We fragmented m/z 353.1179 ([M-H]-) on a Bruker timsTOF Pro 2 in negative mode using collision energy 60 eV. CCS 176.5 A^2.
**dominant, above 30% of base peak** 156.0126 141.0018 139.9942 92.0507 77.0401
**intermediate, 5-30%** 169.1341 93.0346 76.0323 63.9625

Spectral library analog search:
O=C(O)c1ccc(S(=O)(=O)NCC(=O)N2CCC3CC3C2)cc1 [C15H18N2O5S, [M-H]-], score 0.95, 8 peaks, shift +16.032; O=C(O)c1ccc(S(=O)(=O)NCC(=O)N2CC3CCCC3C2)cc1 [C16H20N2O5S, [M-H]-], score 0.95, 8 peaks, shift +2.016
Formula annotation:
C16H22N2O5S
What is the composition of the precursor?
C16H21N2O5S-
Please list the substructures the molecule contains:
carboxylic acid; amide; sulfonamide; benzene ring
Deduced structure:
CC1CCCCN(C(=O)CNS(=O)(=O)c2ccc(C(=O)O)cc2)C1
Molecule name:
4-{[2-(3-methylazepan-1-yl)-2-oxoethyl]sulfamoyl}benzoic acid
